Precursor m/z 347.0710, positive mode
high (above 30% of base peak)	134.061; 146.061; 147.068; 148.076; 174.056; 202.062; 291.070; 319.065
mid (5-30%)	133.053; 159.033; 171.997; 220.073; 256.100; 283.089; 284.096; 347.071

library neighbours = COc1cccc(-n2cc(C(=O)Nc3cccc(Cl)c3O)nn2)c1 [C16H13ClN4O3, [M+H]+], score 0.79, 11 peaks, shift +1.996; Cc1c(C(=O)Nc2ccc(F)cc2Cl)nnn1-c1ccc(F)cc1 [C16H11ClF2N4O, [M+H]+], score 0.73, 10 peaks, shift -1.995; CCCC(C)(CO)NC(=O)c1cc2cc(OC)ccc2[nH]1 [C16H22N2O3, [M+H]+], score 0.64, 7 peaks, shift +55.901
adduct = [M+H]+
formula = C16H12ClFN4O2
name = N-(2-chloro-3-fluorophenyl)-1-(3-methoxyphenyl)-1H-1,2,3-triazole-4-carboxamide
smiles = COc1cccc(-n2cc(C(=O)Nc3cccc(F)c3Cl)nn2)c1
instrument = Bruker timsTOF Pro 2
collision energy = 20 eV
ccs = 179.6
